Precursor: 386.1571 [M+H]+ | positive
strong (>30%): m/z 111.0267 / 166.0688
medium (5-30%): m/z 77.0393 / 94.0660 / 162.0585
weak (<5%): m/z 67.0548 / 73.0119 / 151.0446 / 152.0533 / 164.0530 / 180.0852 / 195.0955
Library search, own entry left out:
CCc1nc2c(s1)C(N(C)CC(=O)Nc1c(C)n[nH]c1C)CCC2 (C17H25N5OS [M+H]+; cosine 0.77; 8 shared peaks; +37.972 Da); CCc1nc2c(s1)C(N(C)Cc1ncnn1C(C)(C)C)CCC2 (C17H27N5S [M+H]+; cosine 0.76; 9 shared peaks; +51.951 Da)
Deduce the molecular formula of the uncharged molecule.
C17H27N3O3S2
Main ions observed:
195.0955 C10H15N2S+; 166.0688 C9H12NS+; 164.0530 C9H10NS+; 162.0585 C6H12NO2S+; 152.0533 C8H10NS+; 111.0267 C6H7S+; 94.0660 C6H8N+; 67.0548 C5H7+
Suggested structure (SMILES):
c1(CC)nc2c(s1)C(N(C)C(=O)CN(C)C1CCS(=O)(=O)C1)CCC2
Instrument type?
Bruker timsTOF Pro 2
Collision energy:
60 eV
CCS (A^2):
193.7
